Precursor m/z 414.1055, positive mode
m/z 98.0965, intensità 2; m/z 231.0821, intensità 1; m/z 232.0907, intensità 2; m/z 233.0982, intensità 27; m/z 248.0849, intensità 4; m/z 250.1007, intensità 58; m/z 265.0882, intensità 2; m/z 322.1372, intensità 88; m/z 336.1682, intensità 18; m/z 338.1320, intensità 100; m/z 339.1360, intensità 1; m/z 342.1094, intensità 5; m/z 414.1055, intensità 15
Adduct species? [M+H]+
Candidate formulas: C17H13F2N9S (-0.1 ppm), C19H19N5O2S2 (+0.5 ppm), C18H15N5O7 (+2.6 ppm), C16H17F2N5O4S (+3.1 ppm), C19H13F6N3O (+4.7 ppm); 105 CHNOPSFCl formulas within 5 ppm
Molecular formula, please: C19H19N5O2S2
Functional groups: sulfone; benzene ring; thiophene; pyrimidine
Any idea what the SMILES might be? O=S(=O)(c1ccccc1)c1nnn2c1nc(N1CCCCCC1)c1sccc12
Which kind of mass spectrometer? Orbitrap ID-X
Energy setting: NCE 15%
